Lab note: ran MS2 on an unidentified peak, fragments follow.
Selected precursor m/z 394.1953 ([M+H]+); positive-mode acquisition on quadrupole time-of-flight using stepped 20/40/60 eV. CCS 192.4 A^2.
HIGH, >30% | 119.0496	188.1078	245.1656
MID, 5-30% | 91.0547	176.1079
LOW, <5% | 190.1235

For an [M+H]+ ion, the uncharged species has mass 394.1953 - 1.0073 = 393.1880 Da.
79 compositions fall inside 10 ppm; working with C23H27N3OS (+1.4 ppm; RDBE 12).
Subformula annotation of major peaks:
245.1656 C15H21N2O+, loss of C8H7NS
188.1078 C12H14NO+, loss of C11H14N2S
176.1079 C11H14NO+, loss of C12H14N2S
119.0496 C8H7O+, loss of C15H21N3S
91.0547 C7H7+, loss of C16H21N3OS
The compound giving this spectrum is 2-{2-[4-(3-methylbenzoyl)-1,4-diazepan-1-yl]propyl}-1,3-benzothiazole, C23H27N3OS, SMILES c1c(C)cccc1C(=O)N1CCCN(C(C)Cc2nc3ccccc3s2)CC1.
